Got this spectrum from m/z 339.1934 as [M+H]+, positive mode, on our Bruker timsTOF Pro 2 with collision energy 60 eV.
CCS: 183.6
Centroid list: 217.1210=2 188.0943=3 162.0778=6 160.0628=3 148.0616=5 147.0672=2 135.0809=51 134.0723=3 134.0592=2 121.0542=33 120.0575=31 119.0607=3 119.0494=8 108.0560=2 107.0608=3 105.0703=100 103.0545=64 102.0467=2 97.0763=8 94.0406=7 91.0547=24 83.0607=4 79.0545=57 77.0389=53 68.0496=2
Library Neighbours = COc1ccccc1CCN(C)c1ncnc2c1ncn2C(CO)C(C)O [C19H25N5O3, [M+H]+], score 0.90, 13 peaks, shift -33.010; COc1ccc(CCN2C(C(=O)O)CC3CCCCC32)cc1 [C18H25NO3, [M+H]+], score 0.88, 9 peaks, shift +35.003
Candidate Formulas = C20H25F3O (+1.1 ppm), C18H22N6O (+1.8 ppm), C12H24F2N6O3 (-4.9 ppm), C19H27FO4 (-9.5 ppm); 36 CHNOPSFCl formulas within 10 ppm
Formula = C18H22N6O
Fragments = 135.0809 C9H11O+; 105.0703 C8H9+; 103.0545 C8H7+; 79.0545 C6H7+; 77.0389 C6H5+
Smiles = COc1ccc(CCN2CCN(c3ccc4nncn4n3)CC2)cc1
